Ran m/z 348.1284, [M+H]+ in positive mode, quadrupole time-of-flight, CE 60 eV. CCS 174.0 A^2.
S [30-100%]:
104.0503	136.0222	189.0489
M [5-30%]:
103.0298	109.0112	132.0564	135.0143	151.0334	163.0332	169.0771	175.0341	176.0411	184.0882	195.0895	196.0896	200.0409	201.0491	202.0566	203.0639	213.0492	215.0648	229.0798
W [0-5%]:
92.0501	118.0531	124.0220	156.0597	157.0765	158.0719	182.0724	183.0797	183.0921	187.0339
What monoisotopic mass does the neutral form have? 347.1205. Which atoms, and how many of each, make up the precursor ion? C19H18N5S+. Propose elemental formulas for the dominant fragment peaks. 215.0648 C12H11N2S+, 202.0566 C11H10N2S+, 201.0491 C11H9N2S+, 189.0489 C10H9N2S+, 176.0411 C9H8N2S+, 163.0332 C8H7N2S+, 136.0222 C7H6NS+, 104.0503 C7H6N+. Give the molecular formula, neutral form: C19H17N5S. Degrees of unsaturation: 14. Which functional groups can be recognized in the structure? aniline nitrogen, nitrile, pyridine, piperidine, thiazole. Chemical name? 6-{4-[4-(pyridin-4-yl)-1,3-thiazol-2-yl]piperidin-1-yl}pyridine-3-carbonitrile. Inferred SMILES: c1cc(-c2csc(C3CCN(c4ccc(C#N)cn4)CC3)n2)ccn1.
